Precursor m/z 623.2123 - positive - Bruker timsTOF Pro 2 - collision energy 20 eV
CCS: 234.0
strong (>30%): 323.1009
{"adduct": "[2M+Na]+", "formula": "C16H16N2O4", "precursor_ion": "C32H32N4NaO8+"}
